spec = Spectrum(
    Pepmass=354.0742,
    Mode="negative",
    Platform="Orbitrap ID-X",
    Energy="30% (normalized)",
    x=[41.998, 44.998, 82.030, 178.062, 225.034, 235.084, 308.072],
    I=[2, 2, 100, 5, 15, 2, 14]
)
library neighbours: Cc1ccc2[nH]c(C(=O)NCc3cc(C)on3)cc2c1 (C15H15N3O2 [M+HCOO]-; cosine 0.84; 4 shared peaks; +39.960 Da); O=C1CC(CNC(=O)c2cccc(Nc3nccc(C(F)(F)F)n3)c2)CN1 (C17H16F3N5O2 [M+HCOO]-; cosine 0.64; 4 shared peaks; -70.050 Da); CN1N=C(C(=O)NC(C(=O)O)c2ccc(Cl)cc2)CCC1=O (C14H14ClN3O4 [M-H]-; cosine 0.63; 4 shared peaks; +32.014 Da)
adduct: [M+Cl]-
formula: C17H18FNO2S
